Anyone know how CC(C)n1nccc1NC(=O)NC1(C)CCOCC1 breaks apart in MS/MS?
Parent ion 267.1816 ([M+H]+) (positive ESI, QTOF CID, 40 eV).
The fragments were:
above 30% of base peak:
110.035, 84.056
5-30%:
126.103
below 5%:
152.082, 127.062, 82.041
